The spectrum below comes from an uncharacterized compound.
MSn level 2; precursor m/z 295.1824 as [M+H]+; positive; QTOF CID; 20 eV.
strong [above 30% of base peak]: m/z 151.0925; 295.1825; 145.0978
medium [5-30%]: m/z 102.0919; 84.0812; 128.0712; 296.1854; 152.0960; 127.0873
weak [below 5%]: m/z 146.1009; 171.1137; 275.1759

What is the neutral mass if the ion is [M+H]+? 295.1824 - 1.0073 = 294.1751 Da.
Considering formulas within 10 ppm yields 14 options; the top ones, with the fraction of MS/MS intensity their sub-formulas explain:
C13H24F2N2O3 -1.3 ppm, 49%
C16H23FN2O2 +2.6 ppm, 95%
C9H20F2N8O +7.9 ppm, 64%
C13H27FN2O2S -8.9 ppm, 51%
A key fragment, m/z 171.1137, matches C8H15N2O2+ derived from C16H23FN2O2 and has no counterpart in C9H20F2N8O.
We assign C16H23FN2O2, which fits the MS/MS peaks best (+2.6 ppm; RDBE = 6).
Main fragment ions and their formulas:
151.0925 C10H12F+, loss of C6H12N2O2
145.0978 C6H13N2O2+, loss of C10H11F
128.0712 C6H10NO2+, loss of C10H14FN
127.0873 C6H11N2O+, loss of C10H13FO
102.0919 C5H12NO+, loss of C11H12FNO
84.0812 C5H10N+, loss of C11H14FNO2; tetrahydropyridinium (piperidine type)
Each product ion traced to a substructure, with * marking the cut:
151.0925 *C(C)c1cc(C)c(F)c(C)c1
145.0978 *NC(=O)N1CCCC(O)C1
128.0712 *C(=O)N1CCCC(O)C1
127.0873 *NC(=O)N1CCCC(*)C1
The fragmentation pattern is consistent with C1C(O)CCCN1C(=O)NC(C)c1cc(C)c(F)c(C)c1, formula C16H23FN2O2.
Why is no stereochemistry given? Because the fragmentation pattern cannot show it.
